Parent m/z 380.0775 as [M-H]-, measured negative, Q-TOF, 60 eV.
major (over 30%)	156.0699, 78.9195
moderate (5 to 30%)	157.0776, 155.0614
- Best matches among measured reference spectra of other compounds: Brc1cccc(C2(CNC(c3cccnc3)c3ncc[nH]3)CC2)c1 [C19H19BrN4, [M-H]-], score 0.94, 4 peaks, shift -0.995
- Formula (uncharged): C20H20BrN3
- What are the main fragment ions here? 156.0699 C10H8N2-; 155.0614 C10H7N2-; 78.9195 Br-
- Anyone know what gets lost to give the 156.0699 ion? C10H11BrN
- Canonical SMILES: Brc1cccc(C2(CNC(c3ccccc3)c3ncc[nH]3)CC2)c1
